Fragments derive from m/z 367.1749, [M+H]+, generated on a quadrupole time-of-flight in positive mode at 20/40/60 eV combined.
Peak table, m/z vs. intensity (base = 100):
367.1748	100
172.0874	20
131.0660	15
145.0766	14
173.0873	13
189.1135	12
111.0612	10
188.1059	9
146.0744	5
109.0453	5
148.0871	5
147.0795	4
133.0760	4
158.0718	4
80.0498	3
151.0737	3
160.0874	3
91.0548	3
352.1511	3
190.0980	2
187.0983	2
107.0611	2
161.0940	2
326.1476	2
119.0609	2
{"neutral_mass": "366.1667", "precursor_ion": "C18H22F3N4O+", "fragments": "189.1135 C10H13N4+, 188.1059 C12H14NO+, 172.0874 C10H10N3+, 158.0718 C9H8N3+, 133.0760 C8H9N2+, 131.0660 C7H9F2+, 109.0453 C7H6F+, 80.0498 C5H6N+", "formula": "C18H21F3N4O", "rdbe": "9", "groups": "amide; aniline nitrogen; benzene ring; pyrazole; trifluoromethyl", "smiles": "C(F)(F)(F)C1CCCCC1C(=O)Nc1cccc(Nc2cnn(C)c2)c1", "name": "rac-(1R,2R)-N-{3-[(1-methyl-1H-pyrazol-4-yl)amino]phenyl}-2-(trifluoromethyl)cyclohexane-1-carboxamide"}
